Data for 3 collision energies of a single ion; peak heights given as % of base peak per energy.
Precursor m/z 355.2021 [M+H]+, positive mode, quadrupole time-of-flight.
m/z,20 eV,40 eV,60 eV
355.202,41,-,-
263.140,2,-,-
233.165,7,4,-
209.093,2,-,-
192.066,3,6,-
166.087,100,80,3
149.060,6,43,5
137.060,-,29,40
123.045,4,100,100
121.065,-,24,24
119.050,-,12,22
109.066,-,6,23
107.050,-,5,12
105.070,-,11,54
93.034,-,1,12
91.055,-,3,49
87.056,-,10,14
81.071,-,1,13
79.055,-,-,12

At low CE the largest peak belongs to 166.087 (C9H12NO2+); by high CE, 123.045 (C7H7O2+) is largest.
formula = C21H26N2O3
smiles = C(=O)(NCC(C)(C)c1ccccc1C)N1CCOc2cc(O)ccc2C1
